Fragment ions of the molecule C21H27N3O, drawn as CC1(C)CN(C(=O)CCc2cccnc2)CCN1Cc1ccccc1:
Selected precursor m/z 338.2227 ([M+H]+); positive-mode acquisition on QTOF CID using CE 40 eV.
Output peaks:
strong (>30%): 91.054 [C7H7+] 231.149 [C14H19N2O+]
medium (5-30%): 98.097 [C6H12N+] 106.065 [C7H8N+] 134.060 [C8H8NO+] 267.148 [C17H19N2O+]
weak (<5%): 82.065 [C5H8N+] 97.089 [C6H11N+] 124.076 [C7H10NO+] 134.097 [C9H12N+] 205.133 [C12H17N2O+]
